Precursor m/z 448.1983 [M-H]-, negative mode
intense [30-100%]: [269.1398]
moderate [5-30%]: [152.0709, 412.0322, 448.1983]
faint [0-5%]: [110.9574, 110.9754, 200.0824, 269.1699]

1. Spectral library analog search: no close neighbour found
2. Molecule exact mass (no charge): 449.2063
3. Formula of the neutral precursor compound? C24H27N5O4
4. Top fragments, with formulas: 269.1398 C15H17N4O-
5. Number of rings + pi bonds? 14
6. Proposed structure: COc1ccc(-c2ccc(N3CCN(C(=O)Nc4cc(OC)cc(OC)c4)CC3)nn2)cc1
7. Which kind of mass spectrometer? Orbitrap ID-X
8. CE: 20% (normalized)
